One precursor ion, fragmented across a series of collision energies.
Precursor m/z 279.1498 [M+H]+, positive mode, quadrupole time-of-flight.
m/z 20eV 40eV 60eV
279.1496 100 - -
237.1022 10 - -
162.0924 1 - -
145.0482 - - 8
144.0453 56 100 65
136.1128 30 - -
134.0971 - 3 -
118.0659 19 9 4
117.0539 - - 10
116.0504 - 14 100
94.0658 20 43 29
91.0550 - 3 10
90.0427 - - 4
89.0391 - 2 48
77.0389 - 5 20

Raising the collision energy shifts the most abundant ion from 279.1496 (C18H19N2O+) to 116.0504 (C8H6N+).
FRAGMENTS	144.0453 C9H6NO+, 136.1128 C9H14N+, 118.0659 C8H8N+, 116.0504 C8H6N+, 94.0658 C6H8N+, 91.0550 C7H7+, 77.0389 C6H5+
FORMULA	C18H18N2O
SMILES	CC(C)c1ccc(NC(=O)c2c[nH]c3ccccc23)cc1
